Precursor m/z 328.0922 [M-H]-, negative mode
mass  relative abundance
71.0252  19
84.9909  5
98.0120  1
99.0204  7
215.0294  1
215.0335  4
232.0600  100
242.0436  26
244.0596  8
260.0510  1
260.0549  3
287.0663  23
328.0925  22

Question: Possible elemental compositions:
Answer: C10H24N3O3PS2 (-0.6 ppm), C14H14F3N3O3 (+2.3 ppm), C12H11N9O3 (+3.0 ppm), C15H21FNO2PS (-6.0 ppm), C12H14ClF2N7 (+8.4 ppm); 61 CHNOPSFCl formulas within 10 ppm
Question: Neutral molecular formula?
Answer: C14H14F3N3O3
Question: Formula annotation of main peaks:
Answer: 244.0596 C11H9F3NO2-; 232.0600 C10H9F3NO2-; 215.0335 C10H6F3O2-; 84.9909 CF3O-; 71.0252 C2H3N2O-
Question: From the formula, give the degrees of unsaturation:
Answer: 8
Question: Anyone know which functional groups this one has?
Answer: amide; benzene ring; trifluoromethyl
Question: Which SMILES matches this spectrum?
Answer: Cc1noc(CNC(=O)CCc2ccc(OC(F)(F)F)cc2)n1
Question: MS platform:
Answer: Bruker timsTOF Pro 2
Question: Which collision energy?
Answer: 20 eV
Question: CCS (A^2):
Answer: 176.0
